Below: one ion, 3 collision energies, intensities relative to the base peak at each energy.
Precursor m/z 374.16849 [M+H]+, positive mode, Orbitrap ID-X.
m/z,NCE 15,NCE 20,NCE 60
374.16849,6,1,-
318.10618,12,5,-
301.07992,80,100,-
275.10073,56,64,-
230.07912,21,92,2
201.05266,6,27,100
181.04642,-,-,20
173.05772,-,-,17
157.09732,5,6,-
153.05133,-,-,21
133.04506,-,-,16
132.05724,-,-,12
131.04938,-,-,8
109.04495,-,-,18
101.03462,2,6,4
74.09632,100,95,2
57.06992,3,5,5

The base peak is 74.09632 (C4H12N+) when the collision energy is low and 201.05266 (C10H8F3O+) when it is high.
{"fragments": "318.10618 C13H15F3N3O3+, 301.07992 C13H12F3N2O3+, 275.10073 C12H14F3N2O2+, 230.07912 C11H11F3NO+, 201.05266 C10H8F3O+, 181.04642 C10H7F2O+, 173.05772 C9H8F3+, 153.05133 C9H7F2+", "formula": "C17H22F3N3O3", "smiles": "CC(C)(C)NC(=O)NC(=O)CNC1Cc2ccccc2OC1C(F)(F)F"}
